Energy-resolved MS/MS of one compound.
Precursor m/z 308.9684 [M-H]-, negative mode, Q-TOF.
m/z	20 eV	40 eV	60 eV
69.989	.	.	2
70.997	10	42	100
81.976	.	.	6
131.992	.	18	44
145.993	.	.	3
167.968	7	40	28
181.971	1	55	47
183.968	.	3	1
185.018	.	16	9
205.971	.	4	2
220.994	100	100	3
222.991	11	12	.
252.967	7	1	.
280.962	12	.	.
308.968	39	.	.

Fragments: 181.971 C7H3ClN2S-, 167.968 C7H3ClNS-, 131.992 C7H2NS-
Formula: C11H7ClN4OS2
Smiles: Cc1nnsc1C(=O)Nc1nc2ccc(Cl)cc2s1
Name: N-(6-chloro-1,3-benzothiazol-2-yl)-4-methyl-1,2,3-thiadiazole-5-carboxamide
